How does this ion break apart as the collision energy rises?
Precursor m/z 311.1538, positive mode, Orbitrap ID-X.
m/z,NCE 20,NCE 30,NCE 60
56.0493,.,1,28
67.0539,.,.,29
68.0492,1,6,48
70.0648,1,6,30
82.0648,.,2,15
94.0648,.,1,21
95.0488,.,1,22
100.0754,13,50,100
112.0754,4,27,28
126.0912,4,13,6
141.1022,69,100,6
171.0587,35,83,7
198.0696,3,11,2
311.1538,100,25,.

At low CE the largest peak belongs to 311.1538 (C14H23N4O2S+); by high CE, 100.0754 (C5H10NO+) is largest.
{"adduct": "[M+H]+", "fragments": "198.0696 C8H12N3OS+, 171.0587 C7H11N2OS+, 141.1022 C7H13N2O+, 126.0912 C7H12NO+, 112.0754 C6H10NO+, 100.0754 C5H10NO+, 95.0488 C6H7O+, 94.0648 C6H8N+", "formula": "C14H22N4O2S", "smiles": "C1CC(c2nsc(N3CC(N4CCOCC4)C3)n2)CCO1"}
